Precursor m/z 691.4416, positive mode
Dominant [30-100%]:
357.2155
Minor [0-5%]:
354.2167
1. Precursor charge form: [2M+Na]+
2. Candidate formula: C19H30N2O3
3. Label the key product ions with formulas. 357.2155 C19H30N2NaO3+
4. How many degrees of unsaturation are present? 6
5. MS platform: Bruker timsTOF Pro 2
6. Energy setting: 60 eV
7. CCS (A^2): 270.4
